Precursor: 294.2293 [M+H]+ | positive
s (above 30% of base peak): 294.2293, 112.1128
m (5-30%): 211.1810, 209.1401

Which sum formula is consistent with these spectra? C15H27N5O
What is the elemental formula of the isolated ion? C15H28N5O+
What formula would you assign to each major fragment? 211.1810 C12H23N2O+; 209.1401 C10H17N4O+; 112.1128 C7H14N+
Annotated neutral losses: C5H11N (piperidine) to 209.1401
Functional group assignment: methoxy; tertiary amine; piperidine; pyrrolidine
SMILES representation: COC1CC(c2nc(C)n[nH]2)N(CCN2CCCCC2)C1
What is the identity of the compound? 1-{2-[(2S,4R)-4-methoxy-2-(3-methyl-1H-1,2,4-triazol-5-yl)pyrrolidin-1-yl]ethyl}piperidine
MS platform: Bruker timsTOF Pro 2
Which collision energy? 20 eV
Collision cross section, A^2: 167.4
